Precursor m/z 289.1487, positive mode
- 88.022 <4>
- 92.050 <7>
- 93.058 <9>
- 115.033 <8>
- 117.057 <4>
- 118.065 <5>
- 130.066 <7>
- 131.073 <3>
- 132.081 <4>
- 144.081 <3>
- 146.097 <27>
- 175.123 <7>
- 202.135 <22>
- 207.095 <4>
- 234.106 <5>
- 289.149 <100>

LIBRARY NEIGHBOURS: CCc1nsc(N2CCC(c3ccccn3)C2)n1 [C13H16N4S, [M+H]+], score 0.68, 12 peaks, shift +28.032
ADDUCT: [M+H]+
CANDIDATE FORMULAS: C15H20N4S (+1.9 ppm), C12H21FN4OS (-2.0 ppm), C7H19ClF2N8 (+8.7 ppm); 19 CHNOPSFCl formulas within 10 ppm
FORMULA: C15H20N4S
FRAGMENTS: 175.123 C11H15N2+; 146.097 C10H12N+; 130.066 C9H8N+; 118.065 C8H8N+; 117.057 C8H7N+; 115.033 C4H7N2S+; 93.058 C6H7N+; 92.050 C6H6N+
GROUPS: pyridine; piperidine
SMILES: n1cccc(CC2CCN(c3nc(CC)ns3)CC2)c1
INSTRUMENT: Bruker timsTOF Pro 2
COLLISION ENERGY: 20/40/60 eV combined
CCS: 173.0
